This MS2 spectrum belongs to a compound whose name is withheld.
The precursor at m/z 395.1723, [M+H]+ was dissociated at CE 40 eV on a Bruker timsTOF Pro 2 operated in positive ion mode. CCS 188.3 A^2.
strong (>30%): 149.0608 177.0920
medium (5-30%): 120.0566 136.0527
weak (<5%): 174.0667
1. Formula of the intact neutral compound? C21H22N4O4
2. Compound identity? N-[1-(2,3-dihydro-1,4-benzodioxin-6-yl)propyl]-3-[3-(pyridin-2-yl)-1,2,4-oxadiazol-5-yl]propanamide
3. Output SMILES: C(C)C(NC(=O)CCc1nc(-c2ccccn2)no1)c1ccc2c(c1)OCCO2
